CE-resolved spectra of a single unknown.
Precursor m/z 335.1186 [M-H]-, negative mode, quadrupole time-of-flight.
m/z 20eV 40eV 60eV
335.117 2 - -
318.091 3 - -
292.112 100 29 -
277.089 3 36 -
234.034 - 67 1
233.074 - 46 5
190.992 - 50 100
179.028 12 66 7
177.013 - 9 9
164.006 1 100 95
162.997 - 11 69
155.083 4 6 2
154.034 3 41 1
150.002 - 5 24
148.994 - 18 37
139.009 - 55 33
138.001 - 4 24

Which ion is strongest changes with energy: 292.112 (C14H18N3O2S-) at the low end, 190.992 (C8H3N2O2S-) at the high end.
Q: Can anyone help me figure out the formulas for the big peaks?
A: 292.112 C14H18N3O2S-, 234.034 C10H8N3O2S-, 233.074 C12H13N2OS-, 190.992 C8H3N2O2S-, 179.028 C8H7N2OS-, 164.006 C7H4N2OS-, 162.997 C7H3N2OS-, 150.002 C7H4NOS-
Q: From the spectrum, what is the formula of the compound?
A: C15H20N4O3S
Q: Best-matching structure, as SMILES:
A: C(CCC)C(NC(N)=O)C(=O)Nc1nc2c(OC)cccc2s1
